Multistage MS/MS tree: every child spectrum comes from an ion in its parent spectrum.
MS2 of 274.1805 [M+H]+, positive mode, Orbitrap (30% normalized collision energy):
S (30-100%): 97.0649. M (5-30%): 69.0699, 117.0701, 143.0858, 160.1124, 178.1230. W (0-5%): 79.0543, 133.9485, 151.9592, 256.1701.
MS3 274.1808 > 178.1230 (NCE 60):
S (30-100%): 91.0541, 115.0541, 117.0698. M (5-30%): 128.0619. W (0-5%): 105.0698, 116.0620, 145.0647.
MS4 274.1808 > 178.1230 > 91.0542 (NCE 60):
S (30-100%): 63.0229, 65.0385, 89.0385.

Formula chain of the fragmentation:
C17H24NO2+ -(C6H8O)-> C11H16NO+ -(C4H9NO)-> C7H7+
1. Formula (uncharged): C17H23NO2
2. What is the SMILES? CC1(C)CC1C(=O)NCC1CCC(c2ccccc2)O1
